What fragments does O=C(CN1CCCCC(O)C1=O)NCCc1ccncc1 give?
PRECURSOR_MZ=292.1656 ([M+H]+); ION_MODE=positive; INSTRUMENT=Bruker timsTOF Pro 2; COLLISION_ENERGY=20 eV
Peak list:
intense, > 30 %: 106.0658 [C7H8N+],170.0817 [C8H12NO3+],292.1663 [C15H22N3O3+]
moderate, 5–30 %: 142.0868 [C7H12NO2+],114.0918 [C6H12NO+]
faint, ≤ 5 %: 187.1085 [C8H15N2O3+],123.0923 [C7H11N2+]
Collision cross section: 161.8
